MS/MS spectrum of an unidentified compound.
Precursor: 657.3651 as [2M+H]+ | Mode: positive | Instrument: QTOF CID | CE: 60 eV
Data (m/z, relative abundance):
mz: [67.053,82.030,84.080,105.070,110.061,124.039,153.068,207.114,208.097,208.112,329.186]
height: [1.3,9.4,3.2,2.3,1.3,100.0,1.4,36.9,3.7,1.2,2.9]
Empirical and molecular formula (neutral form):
C19H24N2O3
Q: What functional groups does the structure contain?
amide, benzene ring, piperidine
Proposed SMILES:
Cc1ccc(C)cc1OC1CCN(C(=O)c2c(C)noc2C)CC1
